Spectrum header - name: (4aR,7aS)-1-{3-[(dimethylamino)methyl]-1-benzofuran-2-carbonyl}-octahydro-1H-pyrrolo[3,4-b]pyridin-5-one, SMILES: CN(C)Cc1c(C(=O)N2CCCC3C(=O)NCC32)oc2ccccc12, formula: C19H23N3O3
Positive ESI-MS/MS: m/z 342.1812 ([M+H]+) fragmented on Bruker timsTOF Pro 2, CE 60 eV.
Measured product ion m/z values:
m/z: 159.0448 Int.: 100 <C10H7O2+>
m/z: 131.0497 Int.: 84 <C9H7O+>
m/z: 103.0545 Int.: 69 <C8H7+>
m/z: 137.0715 Int.: 67 <C7H9N2O+>
m/z: 109.0763 Int.: 44 <C6H9N2+>
m/z: 77.0387 Int.: 26 <C6H5+>
m/z: 115.0547 Int.: 9 <C9H7+>
m/z: 82.0653 Int.: 8 <C5H8N+>
Collision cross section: 185.6
